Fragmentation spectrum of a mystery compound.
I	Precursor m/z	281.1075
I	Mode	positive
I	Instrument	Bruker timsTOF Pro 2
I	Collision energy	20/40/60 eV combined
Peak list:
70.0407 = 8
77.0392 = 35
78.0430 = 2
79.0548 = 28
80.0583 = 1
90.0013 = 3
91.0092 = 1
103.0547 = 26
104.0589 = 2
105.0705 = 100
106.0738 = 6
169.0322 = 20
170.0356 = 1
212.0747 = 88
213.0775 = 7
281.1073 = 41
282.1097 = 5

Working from [M+H]+: M = 281.1075 - 1.0073 = 280.1002 Da.
formula_candidates=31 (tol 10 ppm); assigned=C12H16N4O2S; error=+3.0 ppm; rdbe=7
What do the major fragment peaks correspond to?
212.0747 C10H14NO2S+, loss of C2H3N3
169.0322 C8H9O2S+, loss of C4H8N4
105.0705 C8H9+, loss of C4H8N4O2S
103.0547 C8H7+, loss of C4H10N4O2S
79.0548 C6H7+, loss of C6H10N4O2S
77.0392 C6H5+, loss of C6H12N4O2S; phenyl
70.0407 C2H4N3+, loss of C10H13NO2S
Fragment-to-structure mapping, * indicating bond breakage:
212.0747 *CCNS(=O)(=O)c1ccccc1CC
169.0322 *S(=O)(=O)c1ccccc1CC
105.0705 *c1ccccc1CC
103.0547 *c1ccccc1CC
Record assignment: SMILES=CCc1ccccc1S(=O)(=O)NCCn1cnnc1; formula=C12H16N4O2S
